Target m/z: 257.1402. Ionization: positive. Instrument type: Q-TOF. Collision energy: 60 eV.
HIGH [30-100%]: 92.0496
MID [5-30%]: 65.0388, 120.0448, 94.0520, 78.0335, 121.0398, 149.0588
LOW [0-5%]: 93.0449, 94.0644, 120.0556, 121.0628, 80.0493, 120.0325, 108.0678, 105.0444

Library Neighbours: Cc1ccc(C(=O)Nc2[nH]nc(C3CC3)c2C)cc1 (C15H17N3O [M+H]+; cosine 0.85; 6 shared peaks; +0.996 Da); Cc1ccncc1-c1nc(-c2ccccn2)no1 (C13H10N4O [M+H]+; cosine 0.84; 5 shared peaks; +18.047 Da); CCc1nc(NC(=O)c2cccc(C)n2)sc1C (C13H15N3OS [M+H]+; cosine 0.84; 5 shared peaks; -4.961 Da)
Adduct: [M+H]+
Candidate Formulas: C14H16N4O (+2.0 ppm), C14H24S2 (+3.8 ppm), C13H20O5 (+7.2 ppm); 14 CHNOPSFCl formulas within 10 ppm
Formula: C14H16N4O
Fragments: 120.0448 C7H6NO+; 94.0520 C5H6N2+; 92.0496 C6H6N+
Smiles: Cc1ccc(C(=O)Nc2cccnc2N(C)C)cn1
Name: N-[2-(dimethylamino)pyridin-3-yl]-6-methylpyridine-3-carboxamide
